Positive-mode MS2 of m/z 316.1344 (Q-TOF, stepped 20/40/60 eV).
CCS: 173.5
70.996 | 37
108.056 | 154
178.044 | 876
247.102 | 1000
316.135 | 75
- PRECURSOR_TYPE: [M+H]+
- Enter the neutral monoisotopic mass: 315.1266
- Empirical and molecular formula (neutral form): C14H17N7S
- Structure, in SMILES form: Cn1ccc(-c2nc(CN3CCCC3c3ncn[nH]3)cs2)n1
